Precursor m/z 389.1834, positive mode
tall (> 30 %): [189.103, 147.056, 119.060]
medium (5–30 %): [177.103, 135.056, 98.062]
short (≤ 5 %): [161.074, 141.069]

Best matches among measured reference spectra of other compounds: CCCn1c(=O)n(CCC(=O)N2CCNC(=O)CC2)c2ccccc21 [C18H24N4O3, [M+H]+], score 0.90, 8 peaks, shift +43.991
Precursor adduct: [M+H]+
Empirical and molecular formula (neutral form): C19H24N4O5
Formula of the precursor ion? C19H25N4O5+
Assign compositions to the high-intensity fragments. 189.103 C11H13N2O+, 177.103 C10H13N2O+, 147.056 C8H7N2O+, 135.056 C7H7N2O+, 119.060 C7H7N2+, 98.062 C5H8NO+
Can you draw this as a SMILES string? CCCn1c(=O)n(CCC(=O)N2CCNC(=O)C2CC(=O)O)c2ccccc21
MS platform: Bruker timsTOF Pro 2
Energy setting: 60 eV
Collision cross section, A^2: 192.1
